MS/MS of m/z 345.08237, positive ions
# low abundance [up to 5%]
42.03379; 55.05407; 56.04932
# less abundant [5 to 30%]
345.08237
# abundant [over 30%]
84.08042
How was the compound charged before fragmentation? [M+H]+
Possible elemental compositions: C18H17ClN2OS (+0.2 ppm), C11H16F4N4S2 (-0.5 ppm), C16H13FN4O2S (+2.2 ppm), C13H17ClF4N2S (+4.0 ppm), C10H15F3N4O4S (-4.4 ppm); 51 CHNOPSFCl formulas within 5 ppm
Provide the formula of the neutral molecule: C18H17ClN2OS
Precursor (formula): C18H18ClN2OS+
Fragmentation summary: 84.08042 C5H10N+
SMILES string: O=C(CN1CCCC1)N1c2ccccc2Sc2ccc(Cl)cc21
Name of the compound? 1-(2-chloro-10H-phenothiazin-10-yl)-2-(pyrrolidin-1-yl)ethanone
Instrument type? Orbitrap ID-X
CE: merged NCE 20/30/60
